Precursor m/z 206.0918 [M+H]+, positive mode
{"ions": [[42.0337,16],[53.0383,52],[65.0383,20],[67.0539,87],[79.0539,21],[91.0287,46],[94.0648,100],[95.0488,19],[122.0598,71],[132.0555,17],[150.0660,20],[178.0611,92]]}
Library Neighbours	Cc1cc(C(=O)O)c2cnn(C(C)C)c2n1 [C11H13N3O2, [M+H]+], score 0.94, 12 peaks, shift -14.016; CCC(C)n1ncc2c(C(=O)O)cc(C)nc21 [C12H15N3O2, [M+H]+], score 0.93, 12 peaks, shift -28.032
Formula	C10H11N3O2
Precursor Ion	C10H12N3O2+
Smiles	CCn1ncc2c(C(=O)O)cc(C)nc21
Instrument	Orbitrap ID-X
Collision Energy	NCE 60%
